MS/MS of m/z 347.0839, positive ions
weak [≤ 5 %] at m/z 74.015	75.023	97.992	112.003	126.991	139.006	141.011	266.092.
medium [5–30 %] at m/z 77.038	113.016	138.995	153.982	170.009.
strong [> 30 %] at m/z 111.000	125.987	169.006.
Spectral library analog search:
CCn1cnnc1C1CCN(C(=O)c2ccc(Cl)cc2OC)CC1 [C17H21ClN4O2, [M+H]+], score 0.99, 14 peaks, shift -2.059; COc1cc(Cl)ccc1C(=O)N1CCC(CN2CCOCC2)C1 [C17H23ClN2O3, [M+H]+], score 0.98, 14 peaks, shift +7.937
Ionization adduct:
[M+H]+
What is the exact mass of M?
346.0754
Top-ranked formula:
C14H19ClN2O4S
Which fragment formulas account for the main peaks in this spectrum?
169.006 C8H6ClO2+; 153.982 C7H3ClO2+; 111.000 C6H4Cl+
Which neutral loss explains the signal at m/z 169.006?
C6H14N2O2S
Tentative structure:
COc1cc(Cl)ccc1C(=O)N1CCC(CS(N)(=O)=O)CC1
Instrument:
Bruker timsTOF Pro 2
Collision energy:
60 eV
Collision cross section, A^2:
178.9
